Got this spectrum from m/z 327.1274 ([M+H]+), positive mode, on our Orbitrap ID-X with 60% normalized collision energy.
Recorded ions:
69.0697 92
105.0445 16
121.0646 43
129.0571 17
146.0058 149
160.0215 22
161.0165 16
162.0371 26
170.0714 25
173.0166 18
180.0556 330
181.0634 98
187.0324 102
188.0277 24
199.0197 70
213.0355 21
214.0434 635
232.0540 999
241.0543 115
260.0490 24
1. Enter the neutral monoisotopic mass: 326.1201
2. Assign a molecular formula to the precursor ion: C17H19N4OS+
3. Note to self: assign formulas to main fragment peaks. 241.0543 C12H9N4S+, 214.0434 C11H8N3S+, 199.0197 C10H5N3S+, 69.0697 C5H9+
4. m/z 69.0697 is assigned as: C5H9+
5. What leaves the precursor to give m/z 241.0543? C5H10O
6. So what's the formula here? C17H18N4OS
7. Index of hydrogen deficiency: 11
8. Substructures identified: amide; thiophene; pyrazole; pyrimidine
9. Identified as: N-CYCLOPENTYL-7-METHYL-2-(THIOPHEN-2-YL)PYRAZOLO[1,5-A]PYRIMIDINE-5-CARBOXAMIDE
10. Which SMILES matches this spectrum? n12nc(-c3cccs3)cc1nc(C(=O)NC1CCCC1)cc2C
